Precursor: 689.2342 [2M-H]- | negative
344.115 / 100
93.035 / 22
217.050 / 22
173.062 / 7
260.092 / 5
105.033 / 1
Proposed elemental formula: C18H19NO6
Propose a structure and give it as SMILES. O=C(O)CC1CN(C(=O)c2occc2COc2ccccc2)CCO1
Which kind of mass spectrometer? Bruker timsTOF Pro 2
Energy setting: stepped 20/40/60 eV
Collision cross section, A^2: 251.4
